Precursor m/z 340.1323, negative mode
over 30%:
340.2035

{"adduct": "[M+Cl]-", "formula": "C17H23NO4", "instrument": "Orbitrap ID-X", "collision_energy": "merged NCE 15/20/60"}
